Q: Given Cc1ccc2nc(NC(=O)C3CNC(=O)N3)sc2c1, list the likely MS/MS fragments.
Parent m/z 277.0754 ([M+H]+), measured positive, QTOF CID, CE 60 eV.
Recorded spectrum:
major [over 30%]: [85.040 [C3H5N2O+]; 123.027; 136.021 [C7H6NS+]; 150.025 [C7H6N2S+]; 163.033 [C8H7N2S+]; 164.017; 165.048 [C8H9N2S+]; 191.027 [C9H7N2OS+]]
